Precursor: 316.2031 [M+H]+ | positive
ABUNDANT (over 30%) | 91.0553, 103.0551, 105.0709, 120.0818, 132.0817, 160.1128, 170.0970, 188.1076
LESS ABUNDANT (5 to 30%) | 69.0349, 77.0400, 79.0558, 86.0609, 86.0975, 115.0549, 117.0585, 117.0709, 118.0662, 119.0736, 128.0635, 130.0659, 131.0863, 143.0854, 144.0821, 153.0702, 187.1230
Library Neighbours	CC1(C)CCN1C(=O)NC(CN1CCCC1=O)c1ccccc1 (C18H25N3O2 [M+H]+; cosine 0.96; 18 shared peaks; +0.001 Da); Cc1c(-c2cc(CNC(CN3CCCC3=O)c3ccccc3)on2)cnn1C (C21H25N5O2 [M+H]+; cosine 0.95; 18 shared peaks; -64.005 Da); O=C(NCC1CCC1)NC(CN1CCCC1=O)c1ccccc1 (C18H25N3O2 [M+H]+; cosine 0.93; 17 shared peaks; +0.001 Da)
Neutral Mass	315.1947
Formula	C18H25N3O2
Fragments	170.0970 C12H12N+; 120.0818 C8H10N+; 91.0553 C7H7+
Groups	lactam, urea, benzene ring
Name	3-cyclobutyl-3-methyl-1-[2-(2-oxopyrrolidin-1-yl)-1-phenylethyl]urea
Smiles	CN(C(=O)NC(CN1CCCC1=O)c1ccccc1)C1CCC1
Instrument	Bruker timsTOF Pro 2
Collision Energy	60 eV
Ccs	176.7
